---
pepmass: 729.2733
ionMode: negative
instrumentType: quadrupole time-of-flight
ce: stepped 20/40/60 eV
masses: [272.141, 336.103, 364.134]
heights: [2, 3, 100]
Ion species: [2M-H]-. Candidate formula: C17H23N3O4S. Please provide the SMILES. CCS(=O)(=O)NCc1ccc(C(=O)N2C3CCC2CC(=O)NC3)cc1.
